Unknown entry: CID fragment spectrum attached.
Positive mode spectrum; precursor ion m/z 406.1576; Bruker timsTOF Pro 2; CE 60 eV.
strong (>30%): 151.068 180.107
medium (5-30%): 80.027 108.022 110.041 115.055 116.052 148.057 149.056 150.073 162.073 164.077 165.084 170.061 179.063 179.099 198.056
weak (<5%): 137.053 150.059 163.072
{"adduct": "[M+Na]+", "neutral_mass": "383.1679", "precursor_ion": "C18H26FN3NaO3S+", "fragments": "179.099 C10H12FN2+; 165.084 C9H10FN2+; 151.068 C8H8FN2+; 150.073 C9H9FN+; 110.041 C6H5FN+", "formula": "C18H26FN3O3S", "groups": "amide, sulfone, tertiary amine, aniline nitrogen, benzene ring, piperazine, aryl fluoride", "smiles": "CC1CCS(=O)(=O)CCN1CC(=O)N1CCN(c2ccccc2F)CC1"}
